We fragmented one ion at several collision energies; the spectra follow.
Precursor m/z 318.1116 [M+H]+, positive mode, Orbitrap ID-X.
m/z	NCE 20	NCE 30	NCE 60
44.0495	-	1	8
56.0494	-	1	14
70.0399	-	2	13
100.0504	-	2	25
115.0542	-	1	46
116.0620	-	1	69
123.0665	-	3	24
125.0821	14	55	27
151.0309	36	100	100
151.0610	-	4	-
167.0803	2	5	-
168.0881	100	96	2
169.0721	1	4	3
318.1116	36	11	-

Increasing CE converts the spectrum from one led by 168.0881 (C6H10N5O+) to one led by 151.0309 (C9H8Cl+).
{"fragments": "168.0881 C6H10N5O+; 151.0309 C9H8Cl+; 125.0821 C5H9N4+; 123.0665 C5H7N4+; 116.0620 C9H8+; 115.0542 C9H7+; 70.0399 C2H4N3+; 56.0494 C3H6N+", "formula": "C15H16ClN5O", "smiles": "O=C(NC1CCc2c(Cl)cccc21)N1CCn2cnnc2C1"}
